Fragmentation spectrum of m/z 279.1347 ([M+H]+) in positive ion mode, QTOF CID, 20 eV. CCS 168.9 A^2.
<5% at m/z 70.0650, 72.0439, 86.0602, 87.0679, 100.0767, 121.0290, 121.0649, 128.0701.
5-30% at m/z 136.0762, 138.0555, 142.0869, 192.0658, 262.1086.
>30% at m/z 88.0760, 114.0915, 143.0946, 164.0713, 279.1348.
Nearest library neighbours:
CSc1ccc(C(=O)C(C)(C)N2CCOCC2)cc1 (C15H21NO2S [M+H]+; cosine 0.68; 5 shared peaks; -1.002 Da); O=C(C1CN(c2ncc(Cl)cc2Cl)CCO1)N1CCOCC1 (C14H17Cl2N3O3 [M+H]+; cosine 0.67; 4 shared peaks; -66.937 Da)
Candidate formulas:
C7H15F5N6 (-1.5 ppm), C14H18N2O4 (+2.8 ppm), C8H19N6O3P (+6.5 ppm), C9H18F4N2O3 (+7.4 ppm), C13H21F2O2P (+9.7 ppm); 20 CHNOPSFCl formulas within 10 ppm
Formula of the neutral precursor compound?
C14H18N2O4
Assign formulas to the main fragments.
164.0713 C9H10NO2+, 143.0946 C7H13NO2+, 114.0915 C6H12NO+
Structure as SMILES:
CC(Oc1ccc(C(N)=O)cc1)C(=O)N1CCOCC1
